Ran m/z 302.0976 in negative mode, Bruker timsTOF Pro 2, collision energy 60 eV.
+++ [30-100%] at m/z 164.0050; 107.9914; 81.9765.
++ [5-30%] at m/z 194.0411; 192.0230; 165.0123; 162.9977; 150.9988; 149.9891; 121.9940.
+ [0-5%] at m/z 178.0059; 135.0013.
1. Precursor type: [M-H]-
2. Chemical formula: C15H17N3O2S
3. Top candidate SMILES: CN(Cc1nc2ccsc2c(=O)[nH]1)C(=O)CC1C=CCC1
